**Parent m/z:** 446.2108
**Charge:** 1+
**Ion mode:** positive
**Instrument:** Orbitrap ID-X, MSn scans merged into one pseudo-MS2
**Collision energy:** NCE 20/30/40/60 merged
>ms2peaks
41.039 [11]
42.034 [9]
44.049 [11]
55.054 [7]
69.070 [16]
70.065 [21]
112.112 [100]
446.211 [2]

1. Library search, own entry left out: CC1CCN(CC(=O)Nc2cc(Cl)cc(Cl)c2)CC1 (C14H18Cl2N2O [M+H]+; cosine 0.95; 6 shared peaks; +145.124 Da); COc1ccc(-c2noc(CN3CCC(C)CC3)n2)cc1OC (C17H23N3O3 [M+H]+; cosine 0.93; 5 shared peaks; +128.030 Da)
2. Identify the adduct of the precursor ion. [M+H]+
3. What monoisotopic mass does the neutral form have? 445.2035
4. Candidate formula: C23H31N3O4S
5. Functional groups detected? ester; amide; methoxy; tertiary amine; pyridine; piperidine; thiophene
6. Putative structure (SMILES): n1c(C)c2c(c3c(NC(=O)CN4CCC(C)CC4)c(C(=O)OC)sc13)CC(C)(C)OC2
